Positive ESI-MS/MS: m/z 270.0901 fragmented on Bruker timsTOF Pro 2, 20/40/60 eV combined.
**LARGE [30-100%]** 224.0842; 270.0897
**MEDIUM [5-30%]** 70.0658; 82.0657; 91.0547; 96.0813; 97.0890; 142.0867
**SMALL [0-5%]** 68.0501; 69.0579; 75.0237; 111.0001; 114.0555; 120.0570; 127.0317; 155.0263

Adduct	[M+H]+
Neutral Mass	269.0819
Precursor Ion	C13H17ClNO3+
Diagnostic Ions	70.0658 = pyrrolinium (proline/pyrrolidine immonium)
Formula	C13H16ClNO3
Groups	carboxylic acid, tertiary amine, benzene ring, pyrrolidine, aryl chloride
Smiles	C(COc1ccc(Cl)cc1)N1CCCC1C(=O)O
